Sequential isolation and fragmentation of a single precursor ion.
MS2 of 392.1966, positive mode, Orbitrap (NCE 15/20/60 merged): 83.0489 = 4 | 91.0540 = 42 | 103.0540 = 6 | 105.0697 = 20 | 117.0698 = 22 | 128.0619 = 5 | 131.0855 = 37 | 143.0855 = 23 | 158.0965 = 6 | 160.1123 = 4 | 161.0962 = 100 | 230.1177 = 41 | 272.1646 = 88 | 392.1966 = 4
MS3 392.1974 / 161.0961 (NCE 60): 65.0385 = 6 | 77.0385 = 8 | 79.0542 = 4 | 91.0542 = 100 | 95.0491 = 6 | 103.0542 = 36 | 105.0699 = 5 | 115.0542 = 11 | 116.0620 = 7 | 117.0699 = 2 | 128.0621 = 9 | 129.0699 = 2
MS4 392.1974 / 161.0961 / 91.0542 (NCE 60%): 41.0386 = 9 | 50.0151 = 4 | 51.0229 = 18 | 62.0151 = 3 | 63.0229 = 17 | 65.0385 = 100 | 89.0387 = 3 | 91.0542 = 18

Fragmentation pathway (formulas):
C23H26N3O3+, minus C12H13N3O2 gives C11H13O+, minus C4H6O gives C7H7+
Question: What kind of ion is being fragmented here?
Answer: [M+H]+
Question: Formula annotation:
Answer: C23H25N3O3
Question: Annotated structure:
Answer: N#Cc1cccnc1OC1CCN(C(=O)C2(c3ccccc3)CCOCC2)CC1
